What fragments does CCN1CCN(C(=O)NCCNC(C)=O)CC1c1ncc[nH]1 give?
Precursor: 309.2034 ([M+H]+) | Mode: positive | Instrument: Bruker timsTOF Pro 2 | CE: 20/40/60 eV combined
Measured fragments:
>30% | 87.055 [C3H7N2O+]	113.108 [C6H13N2+]	181.145 [C9H17N4+]	241.167 [C11H21N4O2+]
5-30% | 84.068 [C4H8N2+]	84.081 [C5H10N+]	111.092 [C6H11N2+]	309.204 [C14H25N6O2+]
Collision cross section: 169.7
